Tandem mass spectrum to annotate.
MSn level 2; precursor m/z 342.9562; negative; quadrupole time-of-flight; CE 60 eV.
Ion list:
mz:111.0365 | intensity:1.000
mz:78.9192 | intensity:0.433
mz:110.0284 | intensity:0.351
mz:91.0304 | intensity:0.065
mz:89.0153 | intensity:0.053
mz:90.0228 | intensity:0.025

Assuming [M-H]-, what neutral mass results? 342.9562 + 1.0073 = 343.9635 Da.
Allowing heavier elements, C12H10BrFN2O2S fits at +1.3 ppm (RDBE 8).
Peak-by-peak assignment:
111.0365 C5H4FN2-, loss of C7H5BrO2S
91.0304 C5H3N2-, loss of C7H6BrFO2S
78.9192 Br-, loss of C12H9FN2O2S; bromide
Give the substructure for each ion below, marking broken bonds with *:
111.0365 *Nc1ccncc1F
91.0304 *Nc1ccncc1*
On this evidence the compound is 3-bromo-N-(3-fluoropyridin-4-yl)-5-methylbenzene-1-sulfonamide (C12H10BrFN2O2S), SMILES c1(Br)cc(C)cc(S(=O)(=O)Nc2ccncc2F)c1.
